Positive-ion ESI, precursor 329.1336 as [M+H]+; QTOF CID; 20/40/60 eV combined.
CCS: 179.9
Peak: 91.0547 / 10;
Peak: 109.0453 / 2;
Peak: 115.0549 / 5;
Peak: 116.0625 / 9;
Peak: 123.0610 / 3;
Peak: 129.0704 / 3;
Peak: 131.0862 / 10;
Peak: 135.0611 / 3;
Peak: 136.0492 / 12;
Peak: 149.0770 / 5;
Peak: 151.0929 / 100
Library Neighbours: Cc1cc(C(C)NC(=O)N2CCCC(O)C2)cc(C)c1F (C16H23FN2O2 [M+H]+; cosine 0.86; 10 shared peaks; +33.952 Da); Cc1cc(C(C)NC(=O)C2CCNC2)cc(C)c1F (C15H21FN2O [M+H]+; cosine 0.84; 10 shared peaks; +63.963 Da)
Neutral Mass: 328.1257
Formula: C15H21FN2O3S
Groups: sulfone, urea, benzene ring, aryl fluoride
Name: N-[1-(4-fluoro-3,5-dimethylphenyl)ethyl]-1,1-dioxo-1lambda6-thiomorpholine-4-carboxamide
Smiles: Cc1cc(C(C)NC(=O)N2CCS(=O)(=O)CC2)cc(C)c1F
